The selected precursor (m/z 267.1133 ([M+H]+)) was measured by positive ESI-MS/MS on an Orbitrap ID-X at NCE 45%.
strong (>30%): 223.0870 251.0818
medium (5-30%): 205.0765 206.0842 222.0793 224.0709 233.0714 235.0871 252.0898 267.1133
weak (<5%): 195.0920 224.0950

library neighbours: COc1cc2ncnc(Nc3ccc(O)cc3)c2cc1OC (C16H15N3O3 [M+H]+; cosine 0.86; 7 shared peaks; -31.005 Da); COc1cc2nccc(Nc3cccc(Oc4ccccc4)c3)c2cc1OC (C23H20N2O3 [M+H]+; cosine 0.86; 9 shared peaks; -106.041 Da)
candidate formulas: C7H16FN6O2P (+1.4 ppm), C11H17F3N2S (-1.6 ppm), C16H14N2O2 (+1.9 ppm), C14H19O3P (-4.3 ppm); 11 CHNOPSFCl formulas within 5 ppm
formula: C16H14N2O2
fragments: 251.0818 C15H11N2O2+, 235.0871 C15H11N2O+, 233.0714 C15H9N2O+, 223.0870 C14H11N2O+, 205.0765 C14H9N2+
neutral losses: CH4O (methanol) to 235.0871
class: Benzenoids > Benzene and substituted derivatives
groups: methoxy; nitrile; benzene ring; pyridine
smiles: COc1ccc(C=C(C#N)c2cccnc2)cc1OC
